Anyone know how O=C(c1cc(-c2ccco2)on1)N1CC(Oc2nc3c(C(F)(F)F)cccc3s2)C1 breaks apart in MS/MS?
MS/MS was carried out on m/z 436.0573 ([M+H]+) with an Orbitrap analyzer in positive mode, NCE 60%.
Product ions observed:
81.0330 / 100.0; 210.0184 / 24.3 C10H6F2NS+; 180.0290 / 23.4; 95.0123 / 21.8; 53.0383 / 16.3; 180.0111 / 12.2; 82.0283 / 9.3 C4H4NO+; 131.0600 / 6.9; 121.0392 / 6.8 C6H5N2O+; 184.0025 / 5.5 C8H4F2NS+; 228.0290 / 5.4 C10H8F2NOS+; 106.0283 / 5.0 C6H4NO+; 187.0502 / 4.3 C10H7N2O2+; 93.0330 / 3.8; 54.0335 / 3.8 C3H4N+; 55.0175 / 3.1 C3H3O+; 162.0007 / 2.9 C8H4NOS+; 65.0382 / 2.9; 159.0550 / 2.7 C9H7N2O+; 120.0440 / 2.2 C7H6NO+
